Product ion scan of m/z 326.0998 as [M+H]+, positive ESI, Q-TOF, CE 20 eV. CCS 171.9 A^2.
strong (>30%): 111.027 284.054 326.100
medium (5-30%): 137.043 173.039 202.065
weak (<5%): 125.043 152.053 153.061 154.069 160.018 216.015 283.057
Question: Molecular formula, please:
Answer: C14H19N3O2S2
Question: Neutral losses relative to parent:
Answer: C3H6 (propene) to 284.054
Question: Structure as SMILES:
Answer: CC1c2ccsc2CCN1S(=O)(=O)c1cnn(C(C)C)c1
